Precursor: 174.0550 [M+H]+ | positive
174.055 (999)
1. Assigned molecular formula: C10H7NO2
2. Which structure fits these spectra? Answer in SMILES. O=C(O)c1cncc2ccccc12
3. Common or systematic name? Isoquinoline-4-carboxylic acid
4. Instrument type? Orbitrap ID-X
5. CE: NCE 20
